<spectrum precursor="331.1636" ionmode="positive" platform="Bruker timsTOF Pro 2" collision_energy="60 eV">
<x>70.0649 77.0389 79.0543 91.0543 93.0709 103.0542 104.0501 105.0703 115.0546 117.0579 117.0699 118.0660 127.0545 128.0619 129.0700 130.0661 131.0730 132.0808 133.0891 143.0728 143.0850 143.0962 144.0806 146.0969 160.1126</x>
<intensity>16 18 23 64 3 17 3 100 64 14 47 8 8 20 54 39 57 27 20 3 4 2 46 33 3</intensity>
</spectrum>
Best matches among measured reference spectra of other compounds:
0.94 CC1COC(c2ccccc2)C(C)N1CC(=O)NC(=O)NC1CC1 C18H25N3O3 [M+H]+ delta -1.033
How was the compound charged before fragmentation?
[M+H]+
Which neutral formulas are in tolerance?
C19H23FN2S (-0.8 ppm), C16H21F3N2O2 (+2.5 ppm), C10H24ClFN6O3 (-5.8 ppm), C19H20F2N2O (+5.9 ppm), C11H19F5N6 (-8.5 ppm); 47 CHNOPSFCl formulas within 10 ppm
Which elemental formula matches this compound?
C16H21F3N2O2
What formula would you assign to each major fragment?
146.0969 C10H12N+; 144.0806 C10H10N+; 131.0730 C9H9N+; 129.0700 C10H9+; 117.0699 C9H9+; 115.0546 C9H7+; 105.0703 C8H9+; 91.0543 C7H7+
Do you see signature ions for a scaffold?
91.0543 = benzyl/tropylium
Anyone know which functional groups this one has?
amide; tertiary amine; benzene ring; morpholine; trifluoromethyl
What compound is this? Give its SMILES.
CC1COC(c2ccccc2)C(C)N1CC(=O)NCC(F)(F)F
Name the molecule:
2-(3,5-dimethyl-2-phenylmorpholin-4-yl)-N-(2,2,2-trifluoroethyl)acetamide
